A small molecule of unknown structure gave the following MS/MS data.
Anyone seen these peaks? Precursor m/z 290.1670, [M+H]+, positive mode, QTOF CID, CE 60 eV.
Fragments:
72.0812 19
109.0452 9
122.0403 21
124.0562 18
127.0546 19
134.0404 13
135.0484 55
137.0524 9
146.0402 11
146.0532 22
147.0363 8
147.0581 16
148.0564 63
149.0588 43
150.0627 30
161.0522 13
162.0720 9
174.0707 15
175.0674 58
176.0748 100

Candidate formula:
C16H20FN3O
What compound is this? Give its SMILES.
CC(C)C(Nc1ccc(F)cc1C#N)C(=O)N1CCCC1
What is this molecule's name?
5-fluoro-2-{[(2S)-3-methyl-1-oxo-1-(pyrrolidin-1-yl)butan-2-yl]amino}benzonitrile
